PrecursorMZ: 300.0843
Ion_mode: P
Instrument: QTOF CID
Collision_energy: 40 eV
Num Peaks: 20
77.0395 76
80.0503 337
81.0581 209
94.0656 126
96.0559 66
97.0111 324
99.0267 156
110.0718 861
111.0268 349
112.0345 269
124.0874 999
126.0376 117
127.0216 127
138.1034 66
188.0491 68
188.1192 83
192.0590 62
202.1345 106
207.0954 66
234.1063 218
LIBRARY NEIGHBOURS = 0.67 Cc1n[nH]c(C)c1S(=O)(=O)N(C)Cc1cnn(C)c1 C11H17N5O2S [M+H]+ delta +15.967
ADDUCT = [M+H]+
NEUTRAL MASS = 299.0762
FORMULA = C12H17N3O2S2
FRAGMENTS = 124.0874 C6H10N3+; 111.0268 C6H7S+; 110.0718 C5H8N3+; 97.0111 C5H5S+; 80.0503 C5H6N+
RDBE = 6
NAME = 4,5-dimethyl-N-[3-(propan-2-yl)-1H-pyrazol-5-yl]thiophene-2-sulfonamide
SMILES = Cc1cc(S(=O)(=O)Nc2cc(C(C)C)n[nH]2)sc1C
